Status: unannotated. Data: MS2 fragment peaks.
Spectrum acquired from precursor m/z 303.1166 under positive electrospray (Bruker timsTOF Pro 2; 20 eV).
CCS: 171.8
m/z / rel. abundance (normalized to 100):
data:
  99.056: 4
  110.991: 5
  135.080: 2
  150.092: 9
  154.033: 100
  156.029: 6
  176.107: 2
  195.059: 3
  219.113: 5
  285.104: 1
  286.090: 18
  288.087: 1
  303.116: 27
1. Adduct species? [M+H]+
2. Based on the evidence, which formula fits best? C16H18N2O2S
3. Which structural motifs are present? amide; methoxy; secondary amine; benzene ring; piperazine; thiophene
4. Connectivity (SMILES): COc1ccccc1C1CN(C(=O)c2cccs2)CCN1
